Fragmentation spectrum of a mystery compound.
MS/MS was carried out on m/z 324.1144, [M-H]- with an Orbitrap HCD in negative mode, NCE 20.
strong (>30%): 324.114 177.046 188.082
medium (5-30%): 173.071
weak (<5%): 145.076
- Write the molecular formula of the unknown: C18H16FN3O2
- Elucidated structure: Cc1ccc(C)c(-c2nnc(NC(=O)Cc3ccc(F)cc3)o2)c1
